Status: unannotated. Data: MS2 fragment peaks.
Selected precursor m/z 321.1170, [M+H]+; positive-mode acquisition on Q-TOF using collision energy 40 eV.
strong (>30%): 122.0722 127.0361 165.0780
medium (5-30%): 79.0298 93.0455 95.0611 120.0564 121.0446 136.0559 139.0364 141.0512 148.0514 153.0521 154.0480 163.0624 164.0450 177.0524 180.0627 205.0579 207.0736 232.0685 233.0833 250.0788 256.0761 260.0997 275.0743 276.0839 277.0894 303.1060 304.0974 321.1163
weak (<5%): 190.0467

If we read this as [M+H]+, the neutral should be 321.1170 - 1.0073 = 320.1097 Da.
Considering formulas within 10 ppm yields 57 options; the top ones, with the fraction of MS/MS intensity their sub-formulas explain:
C12H15F3N4O3 +0.3 ppm, 50%
C15H14F2N4O2 +3.9 ppm, 58%
C10H15ClF2N8 +6.6 ppm, 46%
The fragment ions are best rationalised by C15H14F2N4O2 (delta +3.9 ppm, RDBE 10).
Observed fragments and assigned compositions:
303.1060 C15H13F2N4O+, loss of water (H2O)
277.0894 C13H11F2N4O+, loss of C2H4O
232.0685 C12H8F2N3+, loss of C3H7NO2
154.0480 C8H6F2N+, loss of C7H9N3O2
127.0361 C7H5F2+, loss of C8H10N4O2
Bond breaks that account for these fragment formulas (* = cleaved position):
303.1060 *CCN(CC(*)c1ccc(F)cc1F)c1ccc(C(N)=O)nn1
277.0894 *C(CN(*)c1ccc(C(N)=O)nn1)c1ccc(F)cc1F
127.0361 *C(*)c1ccc(F)cc1F
Record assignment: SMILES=O1CCN(c2ccc(C(N)=O)nn2)CC1c1ccc(F)cc1F; formula=C15H14F2N4O2
FYI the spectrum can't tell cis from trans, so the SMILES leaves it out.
